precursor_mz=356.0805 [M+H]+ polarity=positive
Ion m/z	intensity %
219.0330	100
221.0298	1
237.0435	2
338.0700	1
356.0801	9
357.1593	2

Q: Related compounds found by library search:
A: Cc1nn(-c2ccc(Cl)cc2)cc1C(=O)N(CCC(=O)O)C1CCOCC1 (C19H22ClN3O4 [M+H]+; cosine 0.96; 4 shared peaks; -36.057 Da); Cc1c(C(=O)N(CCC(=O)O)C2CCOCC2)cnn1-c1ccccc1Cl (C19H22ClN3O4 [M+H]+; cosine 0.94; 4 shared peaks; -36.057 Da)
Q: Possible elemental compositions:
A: C15H15ClFN3O4 (-0.8 ppm), C12H19Cl2F4NO2 (+0.9 ppm), C18H14ClN3O3 (+2.4 ppm); 117 CHNOPSFCl formulas within 10 ppm
Q: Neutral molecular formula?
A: C18H14ClN3O3
Q: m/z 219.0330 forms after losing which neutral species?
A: C7H7NO2
Q: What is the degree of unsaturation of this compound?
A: 13
Q: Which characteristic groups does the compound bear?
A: amide; benzene ring; pyrazole; aryl chloride
Q: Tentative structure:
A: Clc1ccccc1-n1cc(C)c(C(=O)Nc2ccc3c(c2)OCO3)n1
Q: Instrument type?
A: Bruker timsTOF Pro 2
Q: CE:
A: 20 eV
Q: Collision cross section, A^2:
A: 185.7
